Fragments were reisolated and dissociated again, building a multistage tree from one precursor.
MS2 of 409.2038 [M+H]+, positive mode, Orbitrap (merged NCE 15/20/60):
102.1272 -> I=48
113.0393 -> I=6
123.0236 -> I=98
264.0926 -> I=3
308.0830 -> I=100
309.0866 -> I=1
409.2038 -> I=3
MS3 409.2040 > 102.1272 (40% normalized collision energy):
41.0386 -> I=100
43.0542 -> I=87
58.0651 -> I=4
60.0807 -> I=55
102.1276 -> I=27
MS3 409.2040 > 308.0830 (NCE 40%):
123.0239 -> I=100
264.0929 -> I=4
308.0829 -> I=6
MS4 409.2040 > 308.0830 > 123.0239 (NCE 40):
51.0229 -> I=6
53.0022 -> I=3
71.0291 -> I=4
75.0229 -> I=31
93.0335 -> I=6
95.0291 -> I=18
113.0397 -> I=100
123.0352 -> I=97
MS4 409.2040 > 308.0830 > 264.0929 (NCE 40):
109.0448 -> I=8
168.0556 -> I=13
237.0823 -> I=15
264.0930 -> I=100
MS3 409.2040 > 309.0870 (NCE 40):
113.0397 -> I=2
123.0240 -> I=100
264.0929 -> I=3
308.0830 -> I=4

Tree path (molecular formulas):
C23H26FN4O2+ -(C17H10FN3O2)-> C6H16N+
C23H26FN4O2+ -(C6H15N)-> C17H11FN3O2+ -(C10H7N3O)-> C7H4FO+
C23H26FN4O2+ -(C6H15N)-> C17H11FN3O2+ -(CO2)-> C16H11FN3+
Elemental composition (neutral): C23H25FN4O2. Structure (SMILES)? c1ccc(-n2ncc(C(=O)N(CCC)CCC)c2NC(=O)c2cccc(F)c2)cc1.
